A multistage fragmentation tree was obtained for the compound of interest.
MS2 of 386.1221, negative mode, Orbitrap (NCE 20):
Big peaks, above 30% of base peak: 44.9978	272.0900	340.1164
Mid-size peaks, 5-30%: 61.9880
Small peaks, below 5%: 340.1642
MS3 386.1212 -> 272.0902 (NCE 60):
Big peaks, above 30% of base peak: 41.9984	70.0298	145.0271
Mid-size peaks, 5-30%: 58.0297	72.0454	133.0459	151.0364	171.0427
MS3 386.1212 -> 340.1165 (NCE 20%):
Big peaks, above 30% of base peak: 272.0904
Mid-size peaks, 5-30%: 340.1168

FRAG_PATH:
C18H19F3NO5- -(C5H6O3)-> C13H13F3NO2-
C18H19F3NO5- -(CH2O2)-> C17H17F3NO3-
Adduct	[M+HCOO]-
Formula	C17H18F3NO3
Smiles	c1(C(F)(F)F)ccc(CCC(=O)NCC(C)(O)c2ccco2)cc1
